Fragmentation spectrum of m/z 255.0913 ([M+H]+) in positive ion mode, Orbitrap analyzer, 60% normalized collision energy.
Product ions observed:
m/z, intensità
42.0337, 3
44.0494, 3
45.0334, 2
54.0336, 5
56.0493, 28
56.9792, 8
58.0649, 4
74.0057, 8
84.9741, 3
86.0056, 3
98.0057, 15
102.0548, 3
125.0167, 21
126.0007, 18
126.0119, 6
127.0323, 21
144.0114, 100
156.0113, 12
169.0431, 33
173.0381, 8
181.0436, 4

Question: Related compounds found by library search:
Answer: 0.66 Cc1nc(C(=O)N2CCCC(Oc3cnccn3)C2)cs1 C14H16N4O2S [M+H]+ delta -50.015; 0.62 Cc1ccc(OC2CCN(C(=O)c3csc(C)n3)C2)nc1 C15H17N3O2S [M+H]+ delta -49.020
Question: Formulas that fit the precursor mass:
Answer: C10H11F5N2 (-0.8 ppm), C10H14N4O2S (+1.1 ppm), C9H16ClFN2O3 (+2.7 ppm), C8H16FN2O4P (+3.4 ppm), C7H15FN4O3S (-3.4 ppm); 9 CHNOPSFCl formulas within 5 ppm
Question: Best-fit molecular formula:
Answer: C10H14N4O2S
Question: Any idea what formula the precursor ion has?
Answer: C10H15N4O2S+
Question: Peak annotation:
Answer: 181.0436 C8H9N2OS+, 169.0431 C7H9N2OS+, 127.0323 C5H7N2S+, 126.0007 C5H4NOS+, 125.0167 C5H5N2S+, 98.0057 C4H4NS+, 56.0493 C3H6N+, 54.0336 C3H4N+
Question: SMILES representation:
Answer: C1CNC(=O)CN1C(=O)c1csc(CCN)n1
